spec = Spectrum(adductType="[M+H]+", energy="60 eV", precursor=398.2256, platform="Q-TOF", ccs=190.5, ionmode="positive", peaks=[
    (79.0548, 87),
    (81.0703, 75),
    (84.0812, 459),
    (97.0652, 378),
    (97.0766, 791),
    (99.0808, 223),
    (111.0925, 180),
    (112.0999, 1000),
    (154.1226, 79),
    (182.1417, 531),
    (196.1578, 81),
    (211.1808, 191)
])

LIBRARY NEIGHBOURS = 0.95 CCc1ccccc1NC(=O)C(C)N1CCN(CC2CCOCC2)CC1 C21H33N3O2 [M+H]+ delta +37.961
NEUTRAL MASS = 397.2177
FORMULA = C20H29F2N3O3
PRECURSOR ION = C20H30F2N3O3+
SMILES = CC(C(=O)Nc1ccccc1OC(F)F)N1CCN(CC2CCOCC2)CC1
